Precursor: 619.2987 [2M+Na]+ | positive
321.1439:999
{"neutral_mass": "298.1542", "formula": "C15H18N6O", "fragments": "321.1439 C15H18N6NaO+", "rdbe": "10", "instrument": "Bruker timsTOF Pro 2", "collision_energy": "40 eV", "ccs": "246.3"}
